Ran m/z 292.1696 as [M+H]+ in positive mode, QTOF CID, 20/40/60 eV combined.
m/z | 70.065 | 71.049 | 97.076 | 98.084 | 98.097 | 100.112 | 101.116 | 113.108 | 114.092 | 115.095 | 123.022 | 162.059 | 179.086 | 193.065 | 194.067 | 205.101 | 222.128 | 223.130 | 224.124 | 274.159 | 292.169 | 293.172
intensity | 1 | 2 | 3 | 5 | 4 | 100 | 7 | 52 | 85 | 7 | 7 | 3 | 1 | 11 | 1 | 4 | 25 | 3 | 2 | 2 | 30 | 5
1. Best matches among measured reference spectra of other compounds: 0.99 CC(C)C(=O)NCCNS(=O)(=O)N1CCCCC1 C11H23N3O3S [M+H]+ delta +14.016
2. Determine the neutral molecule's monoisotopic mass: 291.1617
3. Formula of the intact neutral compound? C12H25N3O3S
4. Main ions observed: 222.128 C8H20N3O2S+, 205.101 C8H17N2O2S+, 193.065 C6H13N2O3S+, 123.022 C2H7N2O2S+, 114.092 C6H12NO+, 113.108 C6H13N2+, 100.112 C6H14N+, 98.084 C5H10N2+
5. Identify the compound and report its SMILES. C1CCCCN(S(=O)(=O)NCCNC(=O)C(C)C)C1
